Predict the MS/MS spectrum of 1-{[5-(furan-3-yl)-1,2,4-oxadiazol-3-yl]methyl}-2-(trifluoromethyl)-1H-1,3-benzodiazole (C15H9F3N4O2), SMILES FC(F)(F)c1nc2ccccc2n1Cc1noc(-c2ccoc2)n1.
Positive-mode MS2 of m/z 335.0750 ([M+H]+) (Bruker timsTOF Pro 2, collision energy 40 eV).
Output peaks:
91.0424 ... 2
93.0221 ... 15
95.0138 ... 27
106.0294 ... 3
109.0163 ... 2
118.0297 ... 3
119.0374 ... 100
149.0353 ... 63 [C7H5N2O2+]
159.0356 ... 4 [C9H4FN2+]
167.0452 ... 2
179.0426 ... 22
186.0406 ... 2 [C8H5F3N2+]
187.0482 ... 3 [C8H6F3N2+]
199.0486 ... 49 [C9H6F3N2+]
224.0437 ... 2
242.0537 ... 3
335.0764 ... 25 [C15H10F3N4O2+]
Collision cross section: 168.2
